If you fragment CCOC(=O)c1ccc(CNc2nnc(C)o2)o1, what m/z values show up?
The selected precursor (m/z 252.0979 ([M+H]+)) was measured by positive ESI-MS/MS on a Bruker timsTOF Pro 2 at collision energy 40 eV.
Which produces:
| peak_mz | Intensity |
| :-: | :-: |
| 69.0346 | 23 |
| 79.0191 | 318 |
| 81.0347 | 33 |
| 97.0296 | 386 |
| 125.0241 | 1000 |
| 153.0553 | 172 |
Ion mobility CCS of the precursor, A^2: 154.3
